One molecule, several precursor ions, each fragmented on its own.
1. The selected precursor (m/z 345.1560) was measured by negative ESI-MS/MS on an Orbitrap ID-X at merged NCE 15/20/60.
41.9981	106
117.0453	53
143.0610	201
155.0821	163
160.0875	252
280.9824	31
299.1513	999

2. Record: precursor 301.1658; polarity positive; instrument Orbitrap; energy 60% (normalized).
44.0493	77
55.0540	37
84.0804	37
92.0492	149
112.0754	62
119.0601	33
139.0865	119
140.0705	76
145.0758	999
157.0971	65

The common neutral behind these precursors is 300.1578 from 345.1560 as [M+HCOO]-, 300.1585 from 301.1658 as [M+H]+.
FORMULA: C16H20N4O2
FRAGMENTS: from the [M+H]+ precursor, 145.0758 C9H9N2+; 140.0705 C7H10NO2+; 139.0865 C7H11N2O+; 92.0492 C6H6N+; 44.0493 C2H6N+
SMILES: CC(NC(=O)C1CCN(C)C(=O)C1)c1nc2ccccc2[nH]1
